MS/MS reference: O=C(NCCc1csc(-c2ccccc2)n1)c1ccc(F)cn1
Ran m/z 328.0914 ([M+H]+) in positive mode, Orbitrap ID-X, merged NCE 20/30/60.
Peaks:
Ion m/z: 188.0528, 85.0103, 328.0918, 44.9792, 114.0346, 104.0492
Height: 100, 90, 49, 16, 15, 8
